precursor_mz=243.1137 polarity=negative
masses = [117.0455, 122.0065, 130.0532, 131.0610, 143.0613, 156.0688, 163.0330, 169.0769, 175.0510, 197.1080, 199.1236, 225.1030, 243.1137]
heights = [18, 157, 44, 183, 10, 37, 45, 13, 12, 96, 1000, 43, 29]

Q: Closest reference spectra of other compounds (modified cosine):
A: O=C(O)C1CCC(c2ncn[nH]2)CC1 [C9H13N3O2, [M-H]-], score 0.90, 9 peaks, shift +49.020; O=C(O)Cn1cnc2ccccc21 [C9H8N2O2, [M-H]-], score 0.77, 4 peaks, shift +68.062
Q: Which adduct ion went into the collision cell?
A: [M-H]-
Q: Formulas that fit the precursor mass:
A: C14H16N2O2 (-0.8 ppm), C9H17ClN6 (+2.7 ppm), C7H16N8S (-3.6 ppm), C9H19F3N2S (-4.6 ppm); 7 CHNOPSFCl formulas within 5 ppm
Q: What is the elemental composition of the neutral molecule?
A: C14H16N2O2
Q: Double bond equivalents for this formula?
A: 8
Q: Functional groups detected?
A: carboxylic acid; benzene ring; imidazole
Q: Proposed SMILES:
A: O=C(O)C1CCCCC1c1nc2ccccc2[nH]1
Q: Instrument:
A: Orbitrap ID-X
Q: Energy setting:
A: NCE 45
